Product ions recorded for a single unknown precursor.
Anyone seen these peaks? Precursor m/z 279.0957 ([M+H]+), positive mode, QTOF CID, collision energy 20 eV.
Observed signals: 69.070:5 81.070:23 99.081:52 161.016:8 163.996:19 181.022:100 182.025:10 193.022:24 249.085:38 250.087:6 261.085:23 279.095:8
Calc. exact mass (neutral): 278.0878. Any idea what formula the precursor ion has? C11H14F3N2O3+. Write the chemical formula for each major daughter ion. 249.085 C10H12F3N2O2+; 181.022 C5H4F3N2O2+; 99.081 C6H11O+. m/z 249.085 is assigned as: C10H12F3N2O2+. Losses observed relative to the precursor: CH2O (formaldehyde) to 249.085. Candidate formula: C11H13F3N2O3. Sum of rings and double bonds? 5. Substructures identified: amide, alcohol, trifluoromethyl. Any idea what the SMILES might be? O=C(NCC1(CCO)CC1)c1ncoc1C(F)(F)F.
